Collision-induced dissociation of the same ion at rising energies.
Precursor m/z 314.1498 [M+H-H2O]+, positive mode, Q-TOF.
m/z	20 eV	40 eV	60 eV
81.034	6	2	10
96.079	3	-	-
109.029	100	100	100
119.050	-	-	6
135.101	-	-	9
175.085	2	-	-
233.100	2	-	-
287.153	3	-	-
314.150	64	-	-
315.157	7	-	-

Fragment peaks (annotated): 109.029 C6H5O2+, 81.034 C5H5O+. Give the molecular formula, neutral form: C17H21N3O4. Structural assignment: Cc1cc(C(=O)N2CCCC(O)(Cc3nc(C4CC4)no3)C2)co1.
